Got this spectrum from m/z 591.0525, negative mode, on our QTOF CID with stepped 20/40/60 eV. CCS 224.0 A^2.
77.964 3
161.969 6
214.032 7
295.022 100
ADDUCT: [2M-H]-
FORMULA: C12H12N2O3S2
SMILES: NS(=O)(=O)c1ccc(CNC(=O)c2ccccc2)s1
